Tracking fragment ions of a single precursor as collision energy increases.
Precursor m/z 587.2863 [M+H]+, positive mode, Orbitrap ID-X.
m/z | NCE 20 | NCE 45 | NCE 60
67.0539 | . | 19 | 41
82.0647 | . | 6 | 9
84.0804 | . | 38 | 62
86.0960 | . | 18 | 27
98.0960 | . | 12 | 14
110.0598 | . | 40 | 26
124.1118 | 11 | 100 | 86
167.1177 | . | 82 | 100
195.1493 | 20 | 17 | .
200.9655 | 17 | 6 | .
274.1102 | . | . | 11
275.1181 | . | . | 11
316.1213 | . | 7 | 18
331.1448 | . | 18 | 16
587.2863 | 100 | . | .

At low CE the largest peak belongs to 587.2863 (C33H39N4O6+); by high CE, 167.1177 (C9H15N2O+) is largest.
{"fragments": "331.1448 C21H19N2O2+; 316.1213 C20H16N2O2+; 275.1181 C18H15N2O+; 274.1102 C18H14N2O+; 195.1493 C11H19N2O+; 167.1177 C9H15N2O+; 124.1118 C8H14N+; 110.0598 C6H8NO+", "formula": "C33H38N4O6", "smiles": "CCc1c2c(nc3ccc(OC(=O)N4CCC(N5CCCCC5)CC4)cc13)-c1cc3c(c(=O)n1C2)COC(=O)C3(O)CC", "name": "irinotecan"}
